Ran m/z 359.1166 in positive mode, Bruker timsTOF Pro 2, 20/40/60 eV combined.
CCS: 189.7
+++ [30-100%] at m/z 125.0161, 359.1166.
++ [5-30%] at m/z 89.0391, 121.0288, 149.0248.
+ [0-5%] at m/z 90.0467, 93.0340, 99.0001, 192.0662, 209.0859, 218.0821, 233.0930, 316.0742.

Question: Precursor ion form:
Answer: [M+H]+
Question: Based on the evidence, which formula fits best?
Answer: C19H19ClN2O3
Question: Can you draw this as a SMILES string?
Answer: O=C(O)c1ccc(C(=O)N2CCN(Cc3ccccc3Cl)CC2)cc1
Question: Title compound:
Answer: 4-{4-[(2-chlorophenyl)methyl]piperazine-1-carbonyl}benzoic acid
